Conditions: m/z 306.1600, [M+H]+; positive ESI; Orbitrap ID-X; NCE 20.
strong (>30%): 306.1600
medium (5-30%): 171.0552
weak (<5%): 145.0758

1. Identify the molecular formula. C19H19N3O
2. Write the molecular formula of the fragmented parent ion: C19H20N3O+
3. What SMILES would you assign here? CCc1cccc(C)c1NC(=O)c1ccc(-n2cccn2)cc1
